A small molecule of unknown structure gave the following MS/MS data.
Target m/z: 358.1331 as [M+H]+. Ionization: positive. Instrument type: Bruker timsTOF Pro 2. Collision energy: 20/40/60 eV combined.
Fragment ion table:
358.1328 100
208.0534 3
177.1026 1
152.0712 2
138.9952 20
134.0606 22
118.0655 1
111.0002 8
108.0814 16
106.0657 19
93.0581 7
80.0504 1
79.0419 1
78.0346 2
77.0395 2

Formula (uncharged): C19H20ClN3O2. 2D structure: CCc1cnccc1C(=O)N1CCN(C(=O)c2cccc(Cl)c2)CC1.
